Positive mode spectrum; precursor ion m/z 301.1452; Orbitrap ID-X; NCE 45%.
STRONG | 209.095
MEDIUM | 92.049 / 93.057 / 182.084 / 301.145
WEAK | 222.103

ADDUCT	[M+H]+
NEUTRAL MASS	300.1375
PRECURSOR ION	C19H17N4+
FRAGMENTS	209.095 C13H11N3+; 182.084 C12H10N2+; 93.057 C6H7N+; 92.049 C6H6N+
FORMULA	C19H16N4
RDBE	14
GROUPS	aniline nitrogen; benzene ring; pyridine; imidazole
SMILES	c1cncc(CNc2cccc(-c3nc4ccccc4[nH]3)c2)c1
